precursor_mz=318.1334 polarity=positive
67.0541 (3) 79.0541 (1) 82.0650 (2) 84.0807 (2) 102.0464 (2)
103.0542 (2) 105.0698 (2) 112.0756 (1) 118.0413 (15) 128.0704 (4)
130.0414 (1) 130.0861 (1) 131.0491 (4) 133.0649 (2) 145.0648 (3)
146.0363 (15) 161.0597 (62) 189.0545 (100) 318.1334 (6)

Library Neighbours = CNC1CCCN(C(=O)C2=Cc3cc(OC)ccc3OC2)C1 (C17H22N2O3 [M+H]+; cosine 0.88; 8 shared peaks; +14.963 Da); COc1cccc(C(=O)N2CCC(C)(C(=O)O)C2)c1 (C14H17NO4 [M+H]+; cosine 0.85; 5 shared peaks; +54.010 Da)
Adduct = [M+H]+
Formula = C17H19NO5
Fragments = 189.0545 C11H9O3+, 161.0597 C10H9O2+, 146.0363 C9H6O2+
Smiles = COc1ccc2c(c1)C=C(C(=O)N1CCC(C(=O)O)CC1)CO2
Instrument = Orbitrap ID-X
Collision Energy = merged NCE 20/30/60
